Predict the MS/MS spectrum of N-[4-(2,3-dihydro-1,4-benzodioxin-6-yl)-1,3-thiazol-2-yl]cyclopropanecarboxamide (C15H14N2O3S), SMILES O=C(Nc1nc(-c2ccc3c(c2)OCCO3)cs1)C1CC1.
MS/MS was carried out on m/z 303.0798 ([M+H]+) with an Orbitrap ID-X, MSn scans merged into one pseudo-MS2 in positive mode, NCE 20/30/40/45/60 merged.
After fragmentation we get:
235.054 100
303.080 36
179.027 19
152.016 11
193.032 10
165.001 9
121.011 7
208.043 7
149.060 6
207.022 6
69.033 6
109.011 5
149.005 5
137.005 4
65.039 4
151.032 3
